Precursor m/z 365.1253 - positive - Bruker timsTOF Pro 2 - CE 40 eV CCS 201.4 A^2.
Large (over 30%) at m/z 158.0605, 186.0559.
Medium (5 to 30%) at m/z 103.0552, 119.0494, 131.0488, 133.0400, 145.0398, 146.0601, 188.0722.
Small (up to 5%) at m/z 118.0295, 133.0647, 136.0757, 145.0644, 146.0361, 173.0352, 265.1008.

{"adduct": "[M+H]+", "candidate_formulas": "C19H16N4O4 (+2.4 ppm), C10H23Cl2FN6O3 (-3.4 ppm), C12H27ClFN2O3PS (+7.6 ppm), C13H20F4O7 (+9.6 ppm); 111 CHNOPSFCl formulas within 10 ppm", "formula": "C19H16N4O4", "smiles": "NC(=O)Nc1cccc(NC(=O)c2cc(-c3ccc4c(c3)CCO4)no2)c1"}
